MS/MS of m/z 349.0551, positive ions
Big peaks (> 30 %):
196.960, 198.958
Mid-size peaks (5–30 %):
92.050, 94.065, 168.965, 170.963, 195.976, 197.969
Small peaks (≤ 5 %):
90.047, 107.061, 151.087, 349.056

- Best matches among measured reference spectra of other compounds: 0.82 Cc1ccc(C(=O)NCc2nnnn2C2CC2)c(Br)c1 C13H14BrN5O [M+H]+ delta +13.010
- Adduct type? [M+H]+
- Exact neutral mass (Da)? 348.0473
- So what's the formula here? C16H17BrN2O2
- Identify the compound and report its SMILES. O=C(c1cc(C)ccc1Br)N(CCO)Cc1cccnc1
- MS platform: Bruker timsTOF Pro 2
- Collision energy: 40 eV
- CCS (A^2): 171.9
